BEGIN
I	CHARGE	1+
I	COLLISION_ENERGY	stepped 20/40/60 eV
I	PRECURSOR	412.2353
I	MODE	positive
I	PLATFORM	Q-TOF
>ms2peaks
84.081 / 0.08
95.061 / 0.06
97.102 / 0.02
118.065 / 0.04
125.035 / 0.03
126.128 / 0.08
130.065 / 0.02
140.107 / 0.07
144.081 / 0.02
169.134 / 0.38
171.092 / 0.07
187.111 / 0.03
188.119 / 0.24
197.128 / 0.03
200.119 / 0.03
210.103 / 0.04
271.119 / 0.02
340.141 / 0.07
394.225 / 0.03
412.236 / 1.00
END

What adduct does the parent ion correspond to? [M+H]+. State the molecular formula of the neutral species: C22H29N5O3. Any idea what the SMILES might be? C1(CCC)(CCC)NC(=O)N(CC(=O)Nc2c(C)nn(-c3ccccc3)c2C)C1=O.
